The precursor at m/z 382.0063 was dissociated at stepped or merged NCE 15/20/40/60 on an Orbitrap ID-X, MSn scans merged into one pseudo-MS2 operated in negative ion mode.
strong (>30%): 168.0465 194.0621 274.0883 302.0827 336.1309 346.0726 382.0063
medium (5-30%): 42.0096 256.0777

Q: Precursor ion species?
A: [M+Cl]-
Q: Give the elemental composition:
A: C14H14BrN5O
Q: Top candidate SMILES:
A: Cc1cc(-c2ccc(CNc3nnnn3C)o2)ccc1Br
